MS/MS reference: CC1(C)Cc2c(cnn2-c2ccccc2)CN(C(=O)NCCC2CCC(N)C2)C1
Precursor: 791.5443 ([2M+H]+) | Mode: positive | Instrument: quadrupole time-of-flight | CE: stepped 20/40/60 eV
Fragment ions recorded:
# mass  INTENSITY  ion
155.1185  19  C8H15N2O+
171.0944  3
242.1655  49  C15H20N3+
396.2764  100  C23H34N5O+
Ion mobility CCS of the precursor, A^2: 283.8
